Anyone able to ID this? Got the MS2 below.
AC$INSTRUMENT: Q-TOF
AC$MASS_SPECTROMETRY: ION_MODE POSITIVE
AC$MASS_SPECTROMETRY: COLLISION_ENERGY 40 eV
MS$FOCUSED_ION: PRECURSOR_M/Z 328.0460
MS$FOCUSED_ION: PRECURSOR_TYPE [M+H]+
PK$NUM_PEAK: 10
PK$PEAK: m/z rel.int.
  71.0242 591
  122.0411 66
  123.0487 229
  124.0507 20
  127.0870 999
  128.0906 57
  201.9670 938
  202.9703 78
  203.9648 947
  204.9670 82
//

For [M+H]+ the neutral molecule weighs 328.0460 - 1.0073 = 327.0387.
The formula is C13H15BrFN3O (+1.4 ppm, RDBE 7).
Can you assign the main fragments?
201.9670 C7H6BrFN+, loss of C6H10N2O
127.0870 C6H11N2O+, loss of C7H5BrFN
123.0487 C7H6FN+, loss of C6H10BrN2O
122.0411 C7H5FN+, loss of C6H11BrN2O
71.0242 C2H3N2O+, loss of C11H13BrFN
Assign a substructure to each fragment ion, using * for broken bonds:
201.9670 *CNc1cc(F)cc(Br)c1
127.0870 *c1nnc(C(C)(C)C)o1
123.0487 *CNc1cc(*)cc(F)c1
122.0411 *CNc1cc(*)cc(F)c1
These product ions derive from CC(C)(C)c1nnc(CNc2cc(F)cc(Br)c2)o1, molecular formula C13H15BrFN3O.
